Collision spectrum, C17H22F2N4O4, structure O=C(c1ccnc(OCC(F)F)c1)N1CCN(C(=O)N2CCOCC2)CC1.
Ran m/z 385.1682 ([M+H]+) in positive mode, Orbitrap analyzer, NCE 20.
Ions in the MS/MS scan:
mz,intensity
70.0287,4
114.0549,100
186.0363,10
298.1003,4
316.1107,8
385.1682,24
